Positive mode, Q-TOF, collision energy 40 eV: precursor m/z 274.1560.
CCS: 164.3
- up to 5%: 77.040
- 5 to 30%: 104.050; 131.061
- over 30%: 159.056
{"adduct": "[M+H]+", "neutral_mass": "273.1477", "formula": "C15H19N3O2", "fragments": "159.056 C9H7N2O+; 131.061 C8H7N2+; 104.050 C7H6N+; 77.040 C6H5+", "groups": "amide, alcohol, benzene ring, piperidine, pyrazole", "name": "[1-(5-methyl-2H-indazole-7-carbonyl)piperidin-4-yl]methanol", "smiles": "Cc1cc(C(=O)N2CCC(CO)CC2)c2n[nH]cc2c1"}
